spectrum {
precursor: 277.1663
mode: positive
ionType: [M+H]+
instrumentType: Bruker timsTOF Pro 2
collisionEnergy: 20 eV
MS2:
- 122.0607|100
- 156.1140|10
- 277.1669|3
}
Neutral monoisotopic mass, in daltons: 276.1586
Identify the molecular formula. C14H20N4O2
Write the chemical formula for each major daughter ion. 156.1140 C7H14N3O+; 122.0607 C7H8NO+
Structural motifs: amide; urea; piperidine
What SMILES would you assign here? Cc1cc(C)c(C(=O)N2CCC3C(C2)NC(=O)N3C)[nH]1
